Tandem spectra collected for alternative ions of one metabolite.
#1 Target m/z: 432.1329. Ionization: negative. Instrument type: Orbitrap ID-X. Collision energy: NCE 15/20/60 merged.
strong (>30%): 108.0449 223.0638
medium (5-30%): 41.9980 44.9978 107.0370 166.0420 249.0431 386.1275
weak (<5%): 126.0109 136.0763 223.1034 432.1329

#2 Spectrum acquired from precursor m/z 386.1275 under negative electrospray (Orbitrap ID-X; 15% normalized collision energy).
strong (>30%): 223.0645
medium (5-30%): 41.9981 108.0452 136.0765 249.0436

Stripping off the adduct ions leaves 387.1347 from 432.1329 as [M+HCOO]-; 387.1348 from 386.1275 as [M-H]-.
1. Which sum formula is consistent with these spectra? C20H22ClN3O3
2. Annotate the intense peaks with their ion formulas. from the [M+HCOO]- precursor, 386.1275 C20H21ClN3O3-; 249.0431 C12H10ClN2O2-; 223.0638 C11H12ClN2O-; 108.0449 C6H6NO-; 41.9980 CNO-
3. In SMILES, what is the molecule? CCOc1ccccc1NC(=O)NCC1CC(=O)N(c2ccc(Cl)cc2)C1
